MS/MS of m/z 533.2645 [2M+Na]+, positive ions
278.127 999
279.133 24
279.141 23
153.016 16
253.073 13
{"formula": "C15H17N3O", "fragments": "278.127 C15H17N3NaO+", "instrument": "Bruker timsTOF Pro 2", "collision_energy": "60 eV", "ccs": "243.1"}
